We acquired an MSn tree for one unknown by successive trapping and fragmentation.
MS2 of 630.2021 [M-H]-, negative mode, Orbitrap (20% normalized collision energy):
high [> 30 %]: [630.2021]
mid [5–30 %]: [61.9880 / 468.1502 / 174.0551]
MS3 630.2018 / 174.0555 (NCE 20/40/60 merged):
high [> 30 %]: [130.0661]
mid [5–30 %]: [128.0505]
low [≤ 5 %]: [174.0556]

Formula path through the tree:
C27H36NO16-, minus C17H28O14 gives C10H8NO2-
Formula: C27H37NO16
Smiles: C1(OC2C(O)C(OC3OC(CO)C(O)C(O)C3O)COC2n2cc(CC(=O)O)c3ccccc32)OC(CO)C(O)C(O)C1O
